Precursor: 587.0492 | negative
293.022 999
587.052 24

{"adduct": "[2M-H]-", "neutral_mass": "294.0286", "formula": "C10H9F3N2O3S", "instrument": "Bruker timsTOF Pro 2", "collision_energy": "20 eV", "ccs": "224.5"}
